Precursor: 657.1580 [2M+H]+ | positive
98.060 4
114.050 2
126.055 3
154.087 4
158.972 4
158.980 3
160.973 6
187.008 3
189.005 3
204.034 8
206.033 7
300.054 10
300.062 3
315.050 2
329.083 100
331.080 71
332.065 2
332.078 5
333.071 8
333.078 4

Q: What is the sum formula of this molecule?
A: C15H18Cl2N2O2
Q: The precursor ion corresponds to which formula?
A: C30H37Cl4N4O4+
Q: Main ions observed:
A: 204.034 C9H12Cl2N+; 154.087 C8H12NO2+; 126.055 C6H8NO2+; 98.060 C5H8NO+
Q: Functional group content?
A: amide; lactam; benzene ring; aryl chloride
Q: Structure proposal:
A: CC(CNC(=O)C1CCC(=O)NC1)c1c(Cl)cccc1Cl
Q: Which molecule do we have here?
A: N-[2-(2,6-dichlorophenyl)propyl]-6-oxopiperidine-3-carboxamide
Q: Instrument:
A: Bruker timsTOF Pro 2
Q: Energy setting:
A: stepped 20/40/60 eV
Q: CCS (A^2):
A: 241.4
